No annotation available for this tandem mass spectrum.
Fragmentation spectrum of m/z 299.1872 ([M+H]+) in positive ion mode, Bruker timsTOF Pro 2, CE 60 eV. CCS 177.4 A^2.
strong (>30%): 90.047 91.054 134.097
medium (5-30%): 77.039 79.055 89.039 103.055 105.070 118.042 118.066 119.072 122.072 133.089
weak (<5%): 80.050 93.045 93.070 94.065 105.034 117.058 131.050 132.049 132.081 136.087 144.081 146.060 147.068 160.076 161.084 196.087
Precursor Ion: C17H23N4O+
Formula: C17H22N4O
Rdbe: 9
Smiles: CCN(Cc1ccc(C(=O)N(C)C)cc1)c1nccc(C)n1
Name: 4-{[ethyl(4-methylpyrimidin-2-yl)amino]methyl}-N,N-dimethylbenzamide
